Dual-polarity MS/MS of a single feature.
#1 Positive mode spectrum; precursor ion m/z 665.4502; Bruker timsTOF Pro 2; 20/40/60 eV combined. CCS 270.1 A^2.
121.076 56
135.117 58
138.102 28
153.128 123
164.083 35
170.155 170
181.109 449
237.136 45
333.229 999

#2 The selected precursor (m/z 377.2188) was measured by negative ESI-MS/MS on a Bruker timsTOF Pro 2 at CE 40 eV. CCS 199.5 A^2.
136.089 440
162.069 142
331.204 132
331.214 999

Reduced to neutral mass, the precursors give 332.2215 from 665.4502 as [2M+H]+, 332.2206 from 377.2188 as [M+HCOO]-.
Top-ranked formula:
C18H28N4O2
Determine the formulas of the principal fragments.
from the [2M+H]+ precursor, 333.229 C18H29N4O2+, 181.109 C8H13N4O+, 170.155 C10H20NO+, 153.128 C10H17O+, 135.117 C10H15+
Structure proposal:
O=C(NC1CCc2[nH]ncc2C1)NC1CCOC2(CCCCC2)C1
